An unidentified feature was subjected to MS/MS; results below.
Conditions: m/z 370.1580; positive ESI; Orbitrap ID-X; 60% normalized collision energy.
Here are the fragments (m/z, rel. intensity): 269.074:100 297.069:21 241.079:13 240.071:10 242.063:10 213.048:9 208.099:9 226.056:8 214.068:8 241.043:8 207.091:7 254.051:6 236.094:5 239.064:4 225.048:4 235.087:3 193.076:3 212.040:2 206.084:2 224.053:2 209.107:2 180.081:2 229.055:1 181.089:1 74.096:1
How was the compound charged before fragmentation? [M+H]+
Write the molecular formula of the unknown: C20H23N3O2S
2D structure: CCN(CC)C(=O)c1sc2nc(-c3ccco3)c3c(c2c1N)CCCC3
Library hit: 1-amino-N,N-diethyl-5-(furan-2-yl)-6,7,8,9-tetrahydrothieno[2,3-c]isoquinoline-2-carboxamide
